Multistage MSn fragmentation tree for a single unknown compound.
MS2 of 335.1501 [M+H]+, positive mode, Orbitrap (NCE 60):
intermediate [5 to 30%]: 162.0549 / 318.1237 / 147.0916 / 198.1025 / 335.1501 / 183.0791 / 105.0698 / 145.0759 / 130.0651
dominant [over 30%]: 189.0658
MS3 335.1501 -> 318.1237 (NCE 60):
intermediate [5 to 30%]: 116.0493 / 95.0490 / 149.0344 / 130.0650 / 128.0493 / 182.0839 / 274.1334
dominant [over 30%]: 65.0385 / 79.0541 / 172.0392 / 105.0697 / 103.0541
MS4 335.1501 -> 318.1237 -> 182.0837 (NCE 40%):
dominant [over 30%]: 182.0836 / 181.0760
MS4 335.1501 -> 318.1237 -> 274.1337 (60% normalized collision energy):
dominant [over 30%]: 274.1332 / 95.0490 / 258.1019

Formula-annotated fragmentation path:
C19H19N4O2+ -(H3N)-> C19H16N3O2+ -(C7H6NO2)-> C12H10N2+
C19H19N4O2+ -(H3N)-> C19H16N3O2+ -(CO2)-> C18H16N3+
Formula: C19H18N4O2
Smiles: Cc1cc(C)cc(Nc2nccc(Nc3ccc(C(=O)O)cc3)n2)c1
